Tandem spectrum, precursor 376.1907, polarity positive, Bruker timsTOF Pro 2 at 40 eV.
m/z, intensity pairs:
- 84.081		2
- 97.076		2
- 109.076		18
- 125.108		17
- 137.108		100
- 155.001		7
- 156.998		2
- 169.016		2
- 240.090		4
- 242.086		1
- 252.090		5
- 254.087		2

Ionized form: [M+H]+. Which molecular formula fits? C19H26ClN5O. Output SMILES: C(C)n1nc(C)c(CNc2ncc(C(=O)N3CCCCC3)cc2Cl)c1C. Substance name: 3-chloro-N-[(1-ethyl-3,5-dimethyl-1H-pyrazol-4-yl)methyl]-5-(piperidine-1-carbonyl)pyridin-2-amine.
